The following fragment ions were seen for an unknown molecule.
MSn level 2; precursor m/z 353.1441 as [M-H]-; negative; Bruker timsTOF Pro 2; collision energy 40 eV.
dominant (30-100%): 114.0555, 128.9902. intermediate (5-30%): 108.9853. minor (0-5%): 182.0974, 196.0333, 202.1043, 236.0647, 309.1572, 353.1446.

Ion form [M-H]-; neutral M computed as 353.1441 + 1.0073 = 354.1514.
formula_candidates=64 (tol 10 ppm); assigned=C18H24ClFN2O2; error=+1.0 ppm; rdbe=7
So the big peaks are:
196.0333 C10H8ClFN-, loss of C8H15NO2
128.9902 C6H3ClF-, loss of C12H20N2O2
114.0555 C5H8NO2-, loss of C13H15ClFN
108.9853 C6H2Cl-, loss of C12H21FN2O2
It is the C18H24ClFN2O2 compound drawn as CC(C)N1CCC(NC(C(=O)O)C2CC2)C1c1ccc(Cl)c(F)c1.
